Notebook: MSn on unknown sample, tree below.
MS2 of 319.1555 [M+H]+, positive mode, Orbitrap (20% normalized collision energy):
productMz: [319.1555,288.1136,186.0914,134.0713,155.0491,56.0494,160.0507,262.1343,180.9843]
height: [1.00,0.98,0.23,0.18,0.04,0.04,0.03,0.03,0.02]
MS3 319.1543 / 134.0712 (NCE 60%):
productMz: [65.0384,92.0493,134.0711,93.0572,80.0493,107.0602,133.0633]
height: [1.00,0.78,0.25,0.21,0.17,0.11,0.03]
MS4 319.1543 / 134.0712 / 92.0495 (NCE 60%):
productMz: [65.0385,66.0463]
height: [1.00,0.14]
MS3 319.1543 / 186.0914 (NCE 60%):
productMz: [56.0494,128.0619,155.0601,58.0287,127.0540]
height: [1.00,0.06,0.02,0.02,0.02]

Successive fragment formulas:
C19H19N4O+, minus C12H11NO gives C7H8N3+, minus CH2N2 gives C6H6N+
C19H19N4O+, minus C7H7N3 gives C12H12NO+
Q: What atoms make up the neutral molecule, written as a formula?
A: C19H18N4O
Q: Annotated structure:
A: CNC(=O)C1=C(C)Nc2nc3ccccc3n2C1c1ccccc1
